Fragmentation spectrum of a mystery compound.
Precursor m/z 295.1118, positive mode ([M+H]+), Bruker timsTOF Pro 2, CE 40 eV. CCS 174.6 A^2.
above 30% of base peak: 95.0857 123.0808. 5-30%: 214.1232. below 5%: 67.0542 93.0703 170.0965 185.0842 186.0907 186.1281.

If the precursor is [M+H]+, then M = 295.1118 - 1.0073 = 294.1045 Da.
Elemental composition C14H18N2O3S (+2.4 ppm, RDBE 7), picked from 38 formulas within 10 ppm.
Explaining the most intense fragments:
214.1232 C14H16NO+, loss of H3NO2S
123.0808 C8H11O+, loss of C6H8N2O2S
95.0857 C7H11+, loss of C7H8N2O3S
67.0542 C5H7+, loss of C9H12N2O3S
On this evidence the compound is N-(3-sulfamoylphenyl)bicyclo[2.2.1]heptane-1-carboxamide (C14H18N2O3S), SMILES NS(=O)(=O)c1cccc(NC(=O)C23CCC(CC2)C3)c1.
